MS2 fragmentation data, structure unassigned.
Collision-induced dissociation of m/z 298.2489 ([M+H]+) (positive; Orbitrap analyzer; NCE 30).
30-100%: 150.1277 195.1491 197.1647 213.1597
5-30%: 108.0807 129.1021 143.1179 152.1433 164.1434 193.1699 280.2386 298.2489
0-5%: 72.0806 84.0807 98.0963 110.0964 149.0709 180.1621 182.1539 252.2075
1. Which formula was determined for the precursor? C16H32N3O2+
2. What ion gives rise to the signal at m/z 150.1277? C10H16N+
3. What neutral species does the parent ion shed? H2O (water) to 280.2386; C5H11N (piperidine) to 213.1597
4. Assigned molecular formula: C16H31N3O2
5. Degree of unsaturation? 3
6. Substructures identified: amide, alcohol, tertiary amine, piperidine
7. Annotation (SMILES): CC(C)NC(=O)CN1CCC(O)(CN2CCCCC2)CC1
